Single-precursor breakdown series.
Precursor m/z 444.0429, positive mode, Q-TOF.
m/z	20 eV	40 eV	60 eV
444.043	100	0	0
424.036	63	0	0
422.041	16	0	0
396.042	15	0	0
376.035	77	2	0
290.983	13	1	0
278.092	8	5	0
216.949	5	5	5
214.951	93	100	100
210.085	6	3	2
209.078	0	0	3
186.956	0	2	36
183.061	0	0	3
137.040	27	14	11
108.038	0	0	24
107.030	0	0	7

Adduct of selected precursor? [M+H]+
Peak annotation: 424.036 C19H17BrF2NO3+; 186.956 C7H5BrF+
Give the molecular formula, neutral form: C19H17BrF3NO3
Predicted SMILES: Cc1ccc(F)c(C(=O)N2CCOC(c3cccc(OC(F)F)c3)C2)c1Br
